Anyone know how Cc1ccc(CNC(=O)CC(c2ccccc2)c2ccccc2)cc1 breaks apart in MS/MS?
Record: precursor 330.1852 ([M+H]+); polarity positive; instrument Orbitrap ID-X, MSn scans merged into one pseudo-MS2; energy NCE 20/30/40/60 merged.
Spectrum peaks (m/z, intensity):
51.023 (13), 77.038 (12) "C6H5+", 79.054 (14) "C6H7+", 95.049 (11), 103.054 (7) "C8H7+", 105.070 (100) "C8H9+", 152.062 (12), 165.070 (14) "C13H9+", 166.078 (3) "C13H10+", 167.085 (29) "C13H11+", 209.096 (6) "C15H13O+", 330.185 (27) "C23H24NO+"
